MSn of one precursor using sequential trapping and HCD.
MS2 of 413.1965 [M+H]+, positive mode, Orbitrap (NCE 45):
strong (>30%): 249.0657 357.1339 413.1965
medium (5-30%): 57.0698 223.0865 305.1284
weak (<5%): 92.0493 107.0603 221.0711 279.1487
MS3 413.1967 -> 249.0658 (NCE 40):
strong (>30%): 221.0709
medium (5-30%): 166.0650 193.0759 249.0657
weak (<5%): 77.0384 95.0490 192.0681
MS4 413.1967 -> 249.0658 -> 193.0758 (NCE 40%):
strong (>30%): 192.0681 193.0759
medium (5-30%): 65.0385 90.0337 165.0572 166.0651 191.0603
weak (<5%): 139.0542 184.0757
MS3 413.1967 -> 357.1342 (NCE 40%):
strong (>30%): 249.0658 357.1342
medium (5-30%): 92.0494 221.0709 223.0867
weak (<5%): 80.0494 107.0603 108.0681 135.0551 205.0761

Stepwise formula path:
C25H25N4O2+ -(C10H16N2)-> C15H9N2O2+ -(C2O2)-> C13H9N2+
C25H25N4O2+ -(C4H8)-> C21H17N4O2+
What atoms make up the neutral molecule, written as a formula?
C25H24N4O2
Propose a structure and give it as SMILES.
c1cc(CNC(=O)c2ccc(-c3nc4ccccc4n(CC(C)C)c3=O)cc2)ccn1
Identified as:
4-[4-(2-METHYLPROPYL)-3-OXO-3,4-DIHYDROQUINOXALIN-2-YL]-N-[(PYRIDIN-4-YL)METHYL]BENZAMIDE
